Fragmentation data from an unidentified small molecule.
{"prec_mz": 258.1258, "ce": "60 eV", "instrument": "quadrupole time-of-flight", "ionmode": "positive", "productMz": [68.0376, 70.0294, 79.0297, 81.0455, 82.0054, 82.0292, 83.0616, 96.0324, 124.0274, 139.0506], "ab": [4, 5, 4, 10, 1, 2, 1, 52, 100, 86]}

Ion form [M+H]+; neutral M computed as 258.1258 - 1.0073 = 257.1185.
Formula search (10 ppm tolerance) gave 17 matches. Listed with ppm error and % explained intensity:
C11H16FN3O3 +3.7 ppm, 100%
C11H19N3O2S -5.0 ppm, 100%
C14H15N3O2 +8.2 ppm, 100%
Product-ion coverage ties C11H16FN3O3 with C14H15N3O2; formula assigned as C11H16FN3O3 (+3.7 ppm, RDBE 5).
Sub-formulas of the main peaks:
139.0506 C6H7N2O2+, loss of C5H10FNO
70.0294 C3H4NO+, loss of C8H13FN2O2
68.0376 C3H4N2+, loss of C8H13FNO3
The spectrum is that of 2-(fluoromethyl)-4-(5-methoxy-1-methyl-1H-pyrazole-3-carbonyl)morpholine, C11H16FN3O3, SMILES n1(C)nc(C(=O)N2CCOC(CF)C2)cc1OC.
